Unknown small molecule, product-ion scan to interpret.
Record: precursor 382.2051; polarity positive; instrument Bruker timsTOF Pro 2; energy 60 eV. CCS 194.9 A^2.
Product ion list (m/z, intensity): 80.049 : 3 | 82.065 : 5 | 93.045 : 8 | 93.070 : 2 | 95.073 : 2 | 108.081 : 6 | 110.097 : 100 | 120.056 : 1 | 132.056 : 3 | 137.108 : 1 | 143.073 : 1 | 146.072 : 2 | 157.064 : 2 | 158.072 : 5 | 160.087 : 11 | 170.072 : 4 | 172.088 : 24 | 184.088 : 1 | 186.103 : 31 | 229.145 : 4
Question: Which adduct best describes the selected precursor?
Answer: [M+H]+
Question: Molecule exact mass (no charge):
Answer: 381.1965
Question: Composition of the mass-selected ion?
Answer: C21H25FN5O+
Question: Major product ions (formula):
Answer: 160.087 C9H10N3+, 110.097 C7H12N+, 108.081 C7H10N+, 93.045 C5H5N2+, 82.065 C5H8N+
Question: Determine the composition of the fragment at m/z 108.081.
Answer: C7H10N+
Question: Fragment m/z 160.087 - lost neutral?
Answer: C12H15FN2O
Question: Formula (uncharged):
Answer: C21H24FN5O
Question: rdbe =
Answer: 12
Question: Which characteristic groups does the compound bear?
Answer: amide, tertiary amine, benzene ring, pyridine, piperidine, aryl fluoride
Question: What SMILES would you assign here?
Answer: Cc1ccc(NC(=O)C(C)N2CCC(c3nnc4ccccn34)CC2)c(F)c1
Question: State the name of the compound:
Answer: N-(2-fluoro-4-methylphenyl)-2-(4-{[1,2,4]triazolo[4,3-a]pyridin-3-yl}piperidin-1-yl)propanamide
